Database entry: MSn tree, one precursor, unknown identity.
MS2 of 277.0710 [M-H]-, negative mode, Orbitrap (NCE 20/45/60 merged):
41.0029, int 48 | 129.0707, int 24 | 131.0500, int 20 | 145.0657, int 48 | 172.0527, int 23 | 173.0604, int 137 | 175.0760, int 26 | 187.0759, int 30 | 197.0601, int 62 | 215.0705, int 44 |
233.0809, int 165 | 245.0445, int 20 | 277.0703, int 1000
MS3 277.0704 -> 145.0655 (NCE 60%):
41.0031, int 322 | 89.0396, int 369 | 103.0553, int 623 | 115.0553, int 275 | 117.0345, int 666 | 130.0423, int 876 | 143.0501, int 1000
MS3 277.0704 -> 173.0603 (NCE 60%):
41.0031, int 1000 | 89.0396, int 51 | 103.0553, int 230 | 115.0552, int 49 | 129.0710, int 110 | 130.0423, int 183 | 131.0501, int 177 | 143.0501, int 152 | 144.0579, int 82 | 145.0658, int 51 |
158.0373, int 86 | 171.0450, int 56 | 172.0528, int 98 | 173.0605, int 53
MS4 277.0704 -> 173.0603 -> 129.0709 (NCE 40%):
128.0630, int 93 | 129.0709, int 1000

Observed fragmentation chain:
C14H13O6- -(C4H4O5)-> C10H9O-
C14H13O6- -(C3H4O4)-> C11H9O2- -(CO2)-> C10H9-
1. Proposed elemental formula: C14H14O6
2. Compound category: Benzenoids > Benzene and substituted derivatives > Benzoic acids and derivatives
3. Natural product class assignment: Shikimates and Phenylpropanoids > Coumarins
4. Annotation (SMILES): CC12CC(O)C(O)C=C1c1cc(O)cc(O)c1C(=O)O2
5. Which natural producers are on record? Alternaria alternata
